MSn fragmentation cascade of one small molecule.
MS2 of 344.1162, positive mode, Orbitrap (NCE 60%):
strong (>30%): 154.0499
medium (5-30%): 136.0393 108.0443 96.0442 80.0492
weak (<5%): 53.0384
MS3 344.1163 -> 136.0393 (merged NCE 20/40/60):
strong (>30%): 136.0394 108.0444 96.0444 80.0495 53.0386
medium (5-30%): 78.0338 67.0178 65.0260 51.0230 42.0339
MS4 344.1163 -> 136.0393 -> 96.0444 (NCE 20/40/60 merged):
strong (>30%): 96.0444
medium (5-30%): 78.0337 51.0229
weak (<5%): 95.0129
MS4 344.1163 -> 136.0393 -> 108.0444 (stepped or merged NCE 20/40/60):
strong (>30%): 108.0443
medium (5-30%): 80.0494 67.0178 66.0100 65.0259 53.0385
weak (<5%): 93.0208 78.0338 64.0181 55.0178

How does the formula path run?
C18H19ClN3O2+ -(C11H13ClN2)-> C7H6NO2+ -(C2O)-> C5H6NO+
C18H19ClN3O2+ -(C11H13ClN2)-> C7H6NO2+ -(CO)-> C6H6NO+
adduct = [M+H]+
formula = C18H18ClN3O2
smiles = Cn1cccc(C(=O)N2CCN(C3CC3)c3ccc(Cl)cc32)c1=O
